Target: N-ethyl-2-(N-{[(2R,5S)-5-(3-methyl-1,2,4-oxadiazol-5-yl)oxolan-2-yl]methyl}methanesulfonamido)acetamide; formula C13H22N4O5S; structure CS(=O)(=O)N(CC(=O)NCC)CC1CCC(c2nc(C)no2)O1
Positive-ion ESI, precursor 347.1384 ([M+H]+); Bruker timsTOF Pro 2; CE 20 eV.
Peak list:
dominant, over 30% at m/z 167.082 [C8H11N2O2+] / 196.108 [C9H14N3O2+] / 274.086 [C10H16N3O4S+] / 347.139 [C13H23N4O5S+].
intermediate, 5 to 30% at m/z 181.064 [C5H13N2O3S+].
minor, up to 5% at m/z 149.071 [C8H9N2O+] / 263.106 [C10H19N2O4S+] / 267.145 [C12H19N4O3+].
